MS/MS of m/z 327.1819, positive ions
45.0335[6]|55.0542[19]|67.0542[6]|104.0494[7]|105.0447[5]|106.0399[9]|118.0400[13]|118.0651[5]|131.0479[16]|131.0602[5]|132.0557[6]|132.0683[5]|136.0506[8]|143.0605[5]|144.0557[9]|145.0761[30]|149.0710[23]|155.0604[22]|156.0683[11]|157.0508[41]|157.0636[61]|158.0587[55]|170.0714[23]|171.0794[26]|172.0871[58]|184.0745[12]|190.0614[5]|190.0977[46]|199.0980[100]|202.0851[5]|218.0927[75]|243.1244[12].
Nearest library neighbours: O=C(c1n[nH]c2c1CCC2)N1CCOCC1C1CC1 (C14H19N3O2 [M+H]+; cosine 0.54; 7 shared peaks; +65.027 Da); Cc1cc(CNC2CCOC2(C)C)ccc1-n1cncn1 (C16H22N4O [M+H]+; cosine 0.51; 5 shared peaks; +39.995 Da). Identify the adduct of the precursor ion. [M+H]+. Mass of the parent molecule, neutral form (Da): 326.1743. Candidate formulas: C15H31FO2S2 (-1.0 ppm), C18H22N4O2 (+1.1 ppm), C13H25F3N4S (-1.8 ppm), C15H23FN4O3 (-2.4 ppm); 15 CHNOPSFCl formulas within 5 ppm. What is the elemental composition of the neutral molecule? C18H22N4O2. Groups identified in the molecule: amide; pyridine; morpholine; imidazole. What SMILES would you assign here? O=C(c1ccnc2nc(CC3CC3)[nH]c12)N1CCOCC12CCC2. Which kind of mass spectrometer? Orbitrap ID-X. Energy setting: 60% (normalized).
